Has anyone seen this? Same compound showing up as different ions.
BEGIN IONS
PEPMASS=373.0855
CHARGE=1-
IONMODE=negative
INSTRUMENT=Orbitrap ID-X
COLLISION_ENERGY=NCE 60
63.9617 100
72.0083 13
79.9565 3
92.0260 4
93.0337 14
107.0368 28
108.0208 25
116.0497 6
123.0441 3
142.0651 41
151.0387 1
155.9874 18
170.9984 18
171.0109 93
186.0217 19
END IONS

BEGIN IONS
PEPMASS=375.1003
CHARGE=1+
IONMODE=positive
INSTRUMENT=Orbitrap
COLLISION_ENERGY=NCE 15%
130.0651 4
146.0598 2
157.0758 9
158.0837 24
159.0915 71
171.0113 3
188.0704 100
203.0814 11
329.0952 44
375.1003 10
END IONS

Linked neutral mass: 374.0928 from 373.0855 as [M-H]-, 374.0930 from 375.1003 as [M+H]+
Formula	C18H18N2O5S
Fragments	from the [M+H]+ precursor, 329.0952 C17H17N2O3S+, 203.0814 C11H11N2O2+, 188.0704 C11H10NO2+, 159.0915 C10H11N2+, 158.0837 C10H10N2+
Smiles	COc1ccc(S(=O)(=O)NC(Cc2c[nH]c3ccccc23)C(=O)O)cc1
